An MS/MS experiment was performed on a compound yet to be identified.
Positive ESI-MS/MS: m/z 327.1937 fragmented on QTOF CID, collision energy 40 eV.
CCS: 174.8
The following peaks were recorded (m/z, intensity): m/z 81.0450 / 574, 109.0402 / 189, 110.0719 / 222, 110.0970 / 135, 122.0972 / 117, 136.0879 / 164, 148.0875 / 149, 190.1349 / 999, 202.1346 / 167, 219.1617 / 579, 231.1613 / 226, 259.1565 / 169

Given [M+H]+, one obtains M = 327.1937 - 1.0073 = 326.1864 Da.
10 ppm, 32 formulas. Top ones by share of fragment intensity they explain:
C14H23FN6O2 -0.7 ppm, 95%
C15H27N4O2P -2.3 ppm, 95%
C17H22N6O +2.8 ppm, 100%
C14H26N6OS -7.5 ppm, 95%
Since C17H22N6O explains more fragment intensity than any rival, it was chosen (+2.8 ppm, RDBE 10).
Working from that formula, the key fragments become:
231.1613 C13H19N4+, loss of C4H4N2O
219.1617 C12H19N4+, loss of C5H4N2O
190.1349 C11H16N3+, loss of C6H7N3O
110.0719 C5H8N3+, loss of C12H15N3O
81.0450 C4H5N2+, loss of C13H18N4O
Assign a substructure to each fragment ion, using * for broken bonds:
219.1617 *N1CC(c2nc(C3CC3)n[nH]2)C(C2CC2)C1
110.0719 *c1nc(C2CC2)n[nH]1
81.0450 *Cn1cccn1
Verdict: O=C(Cn1cccn1)N1CC(c2nc(C3CC3)n[nH]2)C(C2CC2)C1 (formula C17H22N6O).
The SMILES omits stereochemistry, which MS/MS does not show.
